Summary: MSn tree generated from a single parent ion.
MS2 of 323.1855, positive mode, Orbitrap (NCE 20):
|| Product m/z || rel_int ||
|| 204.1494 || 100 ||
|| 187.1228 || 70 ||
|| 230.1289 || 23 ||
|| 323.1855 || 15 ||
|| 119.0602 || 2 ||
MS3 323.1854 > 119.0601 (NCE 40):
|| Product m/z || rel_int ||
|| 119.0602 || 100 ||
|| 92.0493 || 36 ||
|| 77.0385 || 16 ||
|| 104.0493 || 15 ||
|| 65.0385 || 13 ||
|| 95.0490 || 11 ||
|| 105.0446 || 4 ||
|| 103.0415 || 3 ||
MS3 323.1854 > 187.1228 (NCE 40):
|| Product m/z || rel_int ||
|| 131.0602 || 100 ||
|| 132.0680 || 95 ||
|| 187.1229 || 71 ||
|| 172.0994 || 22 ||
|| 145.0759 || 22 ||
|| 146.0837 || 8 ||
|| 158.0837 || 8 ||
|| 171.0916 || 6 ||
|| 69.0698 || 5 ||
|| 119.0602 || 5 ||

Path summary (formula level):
C19H23N4O+ -(C12H16N2O)-> C7H7N2+
C19H23N4O+ -(C7H8N2O)-> C12H15N2+
State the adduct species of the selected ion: [M+H]+. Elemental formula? C19H22N4O. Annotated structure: CCC(C)C(NC(=O)Nc1ccccc1)c1nc2ccccc2[nH]1.
